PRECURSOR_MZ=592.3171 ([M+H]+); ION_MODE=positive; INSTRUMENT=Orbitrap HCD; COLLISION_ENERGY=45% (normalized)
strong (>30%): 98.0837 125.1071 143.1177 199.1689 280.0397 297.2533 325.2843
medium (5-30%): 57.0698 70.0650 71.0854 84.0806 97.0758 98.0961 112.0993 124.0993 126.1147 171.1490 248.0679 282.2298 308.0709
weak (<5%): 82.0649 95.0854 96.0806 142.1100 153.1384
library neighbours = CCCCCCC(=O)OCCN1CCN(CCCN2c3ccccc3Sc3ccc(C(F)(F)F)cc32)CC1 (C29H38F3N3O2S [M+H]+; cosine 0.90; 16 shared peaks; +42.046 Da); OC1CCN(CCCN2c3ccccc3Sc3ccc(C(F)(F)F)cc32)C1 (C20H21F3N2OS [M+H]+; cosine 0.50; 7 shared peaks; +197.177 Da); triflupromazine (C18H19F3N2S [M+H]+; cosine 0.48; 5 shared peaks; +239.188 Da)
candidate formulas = C32H44F3N3O2S (-1.4 ppm), C32H50ClN3OS2 (+2.4 ppm), C28H47ClF5NO4 (-2.6 ppm); 157 CHNOPSFCl formulas within 5 ppm
formula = C32H44F3N3O2S
fragments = 325.2843 C19H37N2O2+; 297.2533 C17H33N2O2+; 199.1689 C12H23O2+; 143.1177 C7H15N2O+; 125.1071 C7H13N2+; 98.0837 C5H10N2+; 97.0758 C5H9N2+; 70.0650 C4H8N+
class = Phenothiazines
name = Fluphenazine decanoate
smiles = CCCCCCCCCC(=O)OCCN1CCN(CCCN2c3ccccc3Sc3ccc(C(F)(F)F)cc32)CC1
